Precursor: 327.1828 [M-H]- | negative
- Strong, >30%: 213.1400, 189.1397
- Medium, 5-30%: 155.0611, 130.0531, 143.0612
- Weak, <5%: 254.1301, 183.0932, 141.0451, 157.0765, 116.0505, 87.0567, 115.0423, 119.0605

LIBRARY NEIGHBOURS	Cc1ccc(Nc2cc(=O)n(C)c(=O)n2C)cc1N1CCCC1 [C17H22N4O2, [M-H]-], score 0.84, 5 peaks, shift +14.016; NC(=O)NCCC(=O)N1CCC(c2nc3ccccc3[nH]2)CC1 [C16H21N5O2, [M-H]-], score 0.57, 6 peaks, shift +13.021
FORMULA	C18H24N4O2
PRECURSOR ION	C18H23N4O2-
RDBE	9
SMILES	CC1CCN(c2cccc(Nc3cc(=O)n(C)c(=O)n3C)c2)CC1
INSTRUMENT	Bruker timsTOF Pro 2
COLLISION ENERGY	60 eV
CCS	189.7
